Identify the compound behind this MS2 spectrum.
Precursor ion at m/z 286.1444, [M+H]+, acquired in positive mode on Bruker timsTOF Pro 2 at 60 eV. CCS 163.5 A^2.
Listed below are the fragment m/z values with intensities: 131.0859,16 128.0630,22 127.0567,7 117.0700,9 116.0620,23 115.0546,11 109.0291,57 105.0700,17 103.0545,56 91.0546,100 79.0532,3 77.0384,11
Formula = C17H19NO3
Groups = amide; benzene ring; furan
Smiles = Cc1occc1C(=O)NC1(c2ccccc2)CCOCC1
